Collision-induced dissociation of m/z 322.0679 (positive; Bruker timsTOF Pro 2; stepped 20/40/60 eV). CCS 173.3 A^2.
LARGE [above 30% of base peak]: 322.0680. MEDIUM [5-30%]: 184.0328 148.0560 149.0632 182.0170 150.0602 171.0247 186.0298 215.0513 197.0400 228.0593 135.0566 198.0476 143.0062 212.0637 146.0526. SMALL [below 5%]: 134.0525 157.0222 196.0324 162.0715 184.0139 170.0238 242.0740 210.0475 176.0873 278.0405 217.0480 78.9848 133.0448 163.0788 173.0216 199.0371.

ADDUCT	[M+H]+
NEUTRAL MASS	321.0602
PRECURSOR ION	C13H18ClFNO3S+
FRAGMENTS	228.0593 C11H12ClFNO+, 198.0476 C10H10ClFN+, 184.0328 C9H8ClFN+, 182.0170 C9H6ClFN+, 150.0602 C5H12NO2S+, 149.0632 C6H13O2S+, 148.0560 C9H7FN+, 143.0062 C7H5ClF+
FORMULA	C13H17ClFNO3S
RDBE	5
GROUPS	tertiary amine, benzene ring, morpholine, aryl fluoride, aryl chloride
SMILES	CS(=O)(=O)CCN1CCOC(c2ccc(F)c(Cl)c2)C1
NAME	2-(3-chloro-4-fluorophenyl)-4-(2-methanesulfonylethyl)morpholine
